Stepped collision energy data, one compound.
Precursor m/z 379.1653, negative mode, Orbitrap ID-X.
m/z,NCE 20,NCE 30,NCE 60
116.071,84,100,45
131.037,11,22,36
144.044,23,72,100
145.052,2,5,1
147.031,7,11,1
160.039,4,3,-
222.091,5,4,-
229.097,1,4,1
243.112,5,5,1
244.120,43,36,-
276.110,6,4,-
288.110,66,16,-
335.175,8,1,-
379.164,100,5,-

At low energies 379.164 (C22H23N2O4-) dominates the spectrum; 144.044 (C9H6NO-) does so at high energies.
Q: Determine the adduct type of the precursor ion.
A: [M-H]-
Q: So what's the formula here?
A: C22H24N2O4
Q: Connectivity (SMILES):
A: CC(C)C(NC(=O)Cn1ccc2cc(OCc3ccccc3)ccc21)C(=O)O
